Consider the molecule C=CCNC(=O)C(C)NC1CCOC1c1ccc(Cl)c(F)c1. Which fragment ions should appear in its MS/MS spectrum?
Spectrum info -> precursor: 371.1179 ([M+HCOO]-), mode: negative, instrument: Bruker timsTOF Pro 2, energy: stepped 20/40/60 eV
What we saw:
mass | INTENSITY | ion
82.0654 | 46 | C5H8N-
108.9842 | 55 | C6H2Cl-
127.0869 | 359 | C6H11N2O-
128.9911 | 308 | C6H3ClF-
159.0020 | 20 | C7H5ClFO-
165.1029 | 271 | C9H13N2O-
325.1118 | 1000 | C16H19ClFN2O2-
